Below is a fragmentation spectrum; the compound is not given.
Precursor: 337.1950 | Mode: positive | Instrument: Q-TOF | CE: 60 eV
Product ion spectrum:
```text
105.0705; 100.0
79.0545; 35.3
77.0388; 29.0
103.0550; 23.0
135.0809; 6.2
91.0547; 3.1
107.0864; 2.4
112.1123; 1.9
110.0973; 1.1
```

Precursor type [M+H]+; M(neutral) = 337.1950 - 1.0073 = 336.1877 Da.
We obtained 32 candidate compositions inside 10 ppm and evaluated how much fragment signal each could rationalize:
C16H22F2N6 +1.0 ppm, 100%
C18H28N2O2S +1.7 ppm, 100%
C13H23F3N6O -2.4 ppm, 100%
C14H24N8S +9.7 ppm, 100%
C15H24N6O3 -9.7 ppm, 100%
Candidates C18H28N2O2S and C16H22F2N6 explain the spectrum equally; C18H28N2O2S is correct (+1.7 ppm, RDBE 6).
Main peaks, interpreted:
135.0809 C9H11O+, loss of C9H18N2OS
105.0705 C8H9+, loss of C10H20N2O2S
103.0550 C8H7+, loss of C10H22N2O2S
91.0547 C7H7+, loss of C11H22N2O2S; benzyl/tropylium
79.0545 C6H7+, loss of C12H22N2O2S
77.0388 C6H5+, loss of C12H24N2O2S; phenyl
In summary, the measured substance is CCN1CCC(NC(=O)CSCc2cc(C)ccc2OC)CC1, of composition C18H28N2O2S.
